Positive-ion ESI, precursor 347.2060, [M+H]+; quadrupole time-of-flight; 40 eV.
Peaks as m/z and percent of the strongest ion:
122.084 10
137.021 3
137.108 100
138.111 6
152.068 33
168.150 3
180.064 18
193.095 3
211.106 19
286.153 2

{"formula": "C16H25F3N4O", "smiles": "CN1CC(C(=O)N(C)Cc2cc(C(C)(C)C)[nH]n2)C(C(F)(F)F)C1", "name": "(3S,4S)-N-[(5-tert-butyl-1H-pyrazol-3-yl)methyl]-N,1-dimethyl-4-(trifluoromethyl)pyrrolidine-3-carboxamide"}
